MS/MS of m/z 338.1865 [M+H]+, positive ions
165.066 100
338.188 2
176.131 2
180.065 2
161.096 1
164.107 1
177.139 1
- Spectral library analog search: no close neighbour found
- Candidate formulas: C20H23N3O2 (+0.6 ppm), C12H24F5N3O2 (+1.1 ppm), C18H28NO3P (-4.3 ppm); 16 CHNOPSFCl formulas within 5 ppm
- Give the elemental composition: C20H23N3O2
- What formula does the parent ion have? C20H24N3O2+
- Report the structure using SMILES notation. C(=O)(Nc1ccc(OC)nc1C)N1CC2(CCC2)C1c1ccccc1
- Name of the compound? N-(6-methoxy-2-methylpyridin-3-yl)-1-phenyl-2-azaspiro[3.3]heptane-2-carboxamide
- MS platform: Orbitrap ID-X
- CE: NCE 30%
